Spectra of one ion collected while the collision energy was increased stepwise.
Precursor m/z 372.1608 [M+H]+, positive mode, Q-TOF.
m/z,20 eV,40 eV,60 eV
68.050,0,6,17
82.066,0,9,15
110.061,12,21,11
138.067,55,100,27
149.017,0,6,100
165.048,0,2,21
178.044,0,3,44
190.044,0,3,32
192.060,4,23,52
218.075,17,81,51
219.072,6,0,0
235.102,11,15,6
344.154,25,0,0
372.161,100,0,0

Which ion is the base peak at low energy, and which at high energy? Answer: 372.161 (C17H22N7OS+) and 149.017 (C7H5N2S+), respectively.
formula	C17H21N7OS
smiles	c12cc(C)sc1ncnc2N1CCN(C(=O)CCc2cn(C)nn2)CC1
